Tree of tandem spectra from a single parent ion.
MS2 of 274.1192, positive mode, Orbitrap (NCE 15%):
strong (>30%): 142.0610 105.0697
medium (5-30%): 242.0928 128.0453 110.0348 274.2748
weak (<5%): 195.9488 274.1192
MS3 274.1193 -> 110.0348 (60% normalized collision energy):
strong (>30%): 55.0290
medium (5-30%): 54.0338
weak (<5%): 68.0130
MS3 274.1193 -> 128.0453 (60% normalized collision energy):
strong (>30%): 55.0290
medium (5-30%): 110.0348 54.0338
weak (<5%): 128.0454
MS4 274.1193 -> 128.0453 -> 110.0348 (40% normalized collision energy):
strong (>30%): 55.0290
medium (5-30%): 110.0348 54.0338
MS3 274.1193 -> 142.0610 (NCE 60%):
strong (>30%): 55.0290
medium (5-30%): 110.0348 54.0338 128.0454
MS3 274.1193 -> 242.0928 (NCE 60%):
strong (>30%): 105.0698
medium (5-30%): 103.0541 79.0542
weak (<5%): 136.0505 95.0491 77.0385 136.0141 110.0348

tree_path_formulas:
C14H16N3O3+ -(C10H12O2)-> C4H4N3O+
C14H16N3O3+ -(C10H10O)-> C4H6N3O2+ -(H2O)-> C4H4N3O+
C14H16N3O3+ -(C9H8O)-> C5H8N3O2+
C14H16N3O3+ -(CH4O)-> C13H12N3O2+
adduct: [M+H]+
formula: C14H15N3O3
smiles: n1cc(NC(=O)C(C)c2ccccc2)c(C(=O)OC)[nH]1
